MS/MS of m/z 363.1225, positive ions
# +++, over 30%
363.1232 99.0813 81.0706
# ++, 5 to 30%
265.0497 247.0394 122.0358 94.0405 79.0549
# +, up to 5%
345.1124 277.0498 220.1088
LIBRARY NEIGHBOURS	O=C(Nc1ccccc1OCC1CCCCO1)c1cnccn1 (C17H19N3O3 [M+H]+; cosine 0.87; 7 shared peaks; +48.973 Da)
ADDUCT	[M+H]+
FORMULA	C17H19ClN4O3
SMILES	Nc1nccnc1C(=O)Nc1cc(Cl)ccc1OCC1CCCCO1
INSTRUMENT	Bruker timsTOF Pro 2
COLLISION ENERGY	20 eV
CCS	192.2
